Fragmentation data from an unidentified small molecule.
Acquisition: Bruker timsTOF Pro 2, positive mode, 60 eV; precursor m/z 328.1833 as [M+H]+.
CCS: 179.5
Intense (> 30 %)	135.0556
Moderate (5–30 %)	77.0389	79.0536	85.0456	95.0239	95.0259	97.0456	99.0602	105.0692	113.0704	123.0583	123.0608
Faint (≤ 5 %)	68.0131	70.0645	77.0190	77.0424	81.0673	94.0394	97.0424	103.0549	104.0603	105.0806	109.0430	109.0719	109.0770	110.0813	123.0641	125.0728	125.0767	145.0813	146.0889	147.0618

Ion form [M+H]+; neutral M computed as 328.1833 - 1.0073 = 327.1760.
At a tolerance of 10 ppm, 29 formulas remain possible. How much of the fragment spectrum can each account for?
C16H23F2N3O2 +0.6 ppm, 87%
C17H27FNO2P -1.0 ppm, 83%
C16H26FN3OS -6.2 ppm, 86%
Discriminating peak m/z 77.0190: C16H23F2N3O2 explains as C3H3F2+; C16H26FN3OS has no candidate.
With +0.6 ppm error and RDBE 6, C16H23F2N3O2 fits the fragments better than the alternatives.
Annotated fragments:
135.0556 C7H7N2O+, loss of C9H17F2NO
123.0608 C8H8F+, loss of C8H16FN3O2
105.0692 C8H9+, loss of C8H15F2N3O2
95.0239 C4H3N2O+, loss of C12H21F2NO
79.0536 C6H7+, loss of C10H17F2N3O2
For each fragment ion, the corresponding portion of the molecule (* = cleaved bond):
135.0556 *C(=O)c1cnn(C2CC2)c1
95.0239 *C(=O)c1cnn(*)c1
Formula C16H23F2N3O2 - structure COC1(CNC(=O)c2cnn(C3CC3)c2)CCC(C(F)F)CC1.
